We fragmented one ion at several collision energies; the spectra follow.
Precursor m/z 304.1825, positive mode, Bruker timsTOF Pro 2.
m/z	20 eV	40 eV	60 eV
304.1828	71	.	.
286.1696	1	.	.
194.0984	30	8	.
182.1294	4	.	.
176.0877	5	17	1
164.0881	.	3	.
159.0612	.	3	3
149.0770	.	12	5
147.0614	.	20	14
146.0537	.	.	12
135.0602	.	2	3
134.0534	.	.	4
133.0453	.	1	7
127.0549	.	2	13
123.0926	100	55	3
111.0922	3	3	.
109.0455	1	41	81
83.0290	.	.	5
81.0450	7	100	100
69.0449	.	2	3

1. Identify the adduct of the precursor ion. [M+H]+
2. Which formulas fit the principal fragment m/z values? 194.0984 C11H13FNO+; 176.0877 C11H11FN+; 149.0770 C10H10F+; 147.0614 C10H8F+; 146.0537 C10H7F+; 109.0455 C7H6F+; 81.0450 C4H5N2+
3. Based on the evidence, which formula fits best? C17H22FN3O
4. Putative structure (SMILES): CC(C)n1ccnc1CN1CC(O)CC1c1ccc(F)cc1
